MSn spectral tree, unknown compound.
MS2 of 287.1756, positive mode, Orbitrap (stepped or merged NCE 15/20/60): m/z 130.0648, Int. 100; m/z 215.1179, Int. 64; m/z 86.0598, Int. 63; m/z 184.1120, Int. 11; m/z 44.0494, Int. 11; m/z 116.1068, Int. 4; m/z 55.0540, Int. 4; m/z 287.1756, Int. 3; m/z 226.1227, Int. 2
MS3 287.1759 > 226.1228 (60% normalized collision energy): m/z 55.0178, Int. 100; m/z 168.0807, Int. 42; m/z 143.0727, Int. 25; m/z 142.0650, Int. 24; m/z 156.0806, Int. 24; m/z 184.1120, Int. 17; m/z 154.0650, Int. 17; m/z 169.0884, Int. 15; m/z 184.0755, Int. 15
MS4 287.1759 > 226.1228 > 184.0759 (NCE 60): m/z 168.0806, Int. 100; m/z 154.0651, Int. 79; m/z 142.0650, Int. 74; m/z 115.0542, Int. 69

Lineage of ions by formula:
C17H23N2O2+ -(C2H7NO)-> C15H16NO+ -(C3H6)-> C12H10NO+
Adduct: [M+H]+
Formula: C17H22N2O2
Smiles: C=C(C)COCCNC(=O)CCc1c[nH]c2ccccc12
